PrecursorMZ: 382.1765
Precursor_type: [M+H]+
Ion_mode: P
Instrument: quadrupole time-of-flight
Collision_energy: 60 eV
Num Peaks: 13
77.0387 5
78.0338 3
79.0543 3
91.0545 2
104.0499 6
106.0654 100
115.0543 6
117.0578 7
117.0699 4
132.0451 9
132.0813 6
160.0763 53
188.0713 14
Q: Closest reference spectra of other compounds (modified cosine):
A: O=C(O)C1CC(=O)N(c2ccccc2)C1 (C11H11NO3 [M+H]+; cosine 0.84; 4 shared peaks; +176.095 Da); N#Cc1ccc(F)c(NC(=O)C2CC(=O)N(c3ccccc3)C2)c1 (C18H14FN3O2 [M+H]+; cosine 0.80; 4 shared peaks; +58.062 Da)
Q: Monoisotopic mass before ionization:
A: 381.1689
Q: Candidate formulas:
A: C21H23N3O4 (+1.0 ppm), C14H20FN9O3 (+5.0 ppm), C19H20FN7O (-5.5 ppm); 79 CHNOPSFCl formulas within 10 ppm
Q: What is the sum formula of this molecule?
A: C21H23N3O4
Q: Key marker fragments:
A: 77.0387 = phenyl
Q: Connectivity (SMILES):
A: CC(OC(=O)c1cccc(N2CCCC2=O)c1)C(=O)NCCc1ccncc1
